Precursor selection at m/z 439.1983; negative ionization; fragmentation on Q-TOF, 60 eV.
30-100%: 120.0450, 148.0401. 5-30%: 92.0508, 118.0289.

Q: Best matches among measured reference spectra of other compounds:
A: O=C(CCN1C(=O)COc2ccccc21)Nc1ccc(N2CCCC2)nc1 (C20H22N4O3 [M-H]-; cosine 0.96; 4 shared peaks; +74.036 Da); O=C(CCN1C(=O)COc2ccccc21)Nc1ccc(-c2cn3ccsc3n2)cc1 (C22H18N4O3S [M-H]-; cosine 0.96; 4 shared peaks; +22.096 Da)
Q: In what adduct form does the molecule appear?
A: [M+HCOO]-
Q: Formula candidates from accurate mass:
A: C22H26N4O3 (-1.0 ppm), C18H30F3N2O2P (+1.0 ppm), C12H29F3N6O3S (+6.9 ppm), C18H30N6S2 (+7.0 ppm); 73 CHNOPSFCl formulas within 10 ppm
Q: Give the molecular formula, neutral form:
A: C22H26N4O3
Q: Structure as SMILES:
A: O=C(CCN1C(=O)COc2ccccc21)NCc1ccnc(N2CCCCC2)c1
